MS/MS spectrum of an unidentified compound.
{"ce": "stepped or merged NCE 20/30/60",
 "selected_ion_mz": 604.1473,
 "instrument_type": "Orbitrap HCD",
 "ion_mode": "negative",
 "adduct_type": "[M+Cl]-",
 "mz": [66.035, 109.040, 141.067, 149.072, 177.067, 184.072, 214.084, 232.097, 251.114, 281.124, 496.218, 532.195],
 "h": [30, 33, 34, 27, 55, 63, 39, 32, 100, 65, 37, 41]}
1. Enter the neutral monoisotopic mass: 569.1808
2. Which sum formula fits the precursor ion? C25H33Cl3N5O6-
3. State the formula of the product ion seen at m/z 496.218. C25H30N5O6-
4. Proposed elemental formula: C25H33Cl2N5O6
5. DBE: 11
6. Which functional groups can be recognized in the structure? lactam, alcohol, benzene ring, pyrrolidine
7. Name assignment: actinc
8. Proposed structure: CCC1NC(=O)C2C(Cl)C(Cl)CN2C(=O)C(CC)NC(=O)CC(c2ccccc2)NC(=O)C(CO)NC1=O
